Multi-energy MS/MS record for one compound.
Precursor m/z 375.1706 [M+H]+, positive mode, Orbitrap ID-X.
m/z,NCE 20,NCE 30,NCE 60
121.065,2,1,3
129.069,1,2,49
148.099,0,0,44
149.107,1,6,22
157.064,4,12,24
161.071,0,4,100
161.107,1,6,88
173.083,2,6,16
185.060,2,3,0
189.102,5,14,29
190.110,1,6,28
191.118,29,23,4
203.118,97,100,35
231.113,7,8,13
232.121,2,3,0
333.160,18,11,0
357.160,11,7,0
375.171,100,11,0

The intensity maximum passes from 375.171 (C23H23N2O3+) at low energy to 161.071 (C9H9N2O+) at high energy.
fragments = 357.160 C23H21N2O2+, 333.160 C21H21N2O2+, 231.113 C13H15N2O2+, 203.118 C12H15N2O+, 191.118 C11H15N2O+, 190.110 C11H14N2O+, 189.102 C11H13N2O+, 173.083 C11H11NO+
formula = C23H22N2O3
smiles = CC(=O)N1CCCc2ccc(NC(=O)COc3ccc4ccccc4c3)cc21
